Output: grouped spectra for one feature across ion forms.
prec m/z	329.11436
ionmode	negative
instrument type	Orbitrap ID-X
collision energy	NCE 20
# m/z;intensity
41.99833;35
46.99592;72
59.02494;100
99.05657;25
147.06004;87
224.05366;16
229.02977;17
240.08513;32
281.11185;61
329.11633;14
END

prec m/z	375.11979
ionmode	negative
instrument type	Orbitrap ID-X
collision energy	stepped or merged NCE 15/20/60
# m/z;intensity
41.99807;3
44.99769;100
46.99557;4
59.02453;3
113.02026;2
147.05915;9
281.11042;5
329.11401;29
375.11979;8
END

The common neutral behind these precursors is 330.1216 from 329.11436 as [M-H]-, 330.1216 from 375.11979 as [M+HCOO]-.
Formula	C15H20F2N2O2S
Fragments	from the [M-H]- precursor, 281.11185 C14H18FN2OS-; 147.06004 C5H11N2OS-; 59.02494 CH3N2O-; 46.99592 CH3S-; 41.99833 CNO-
Smiles	CSCC(C)NC(=O)NC1CCOC1c1ccc(F)c(F)c1
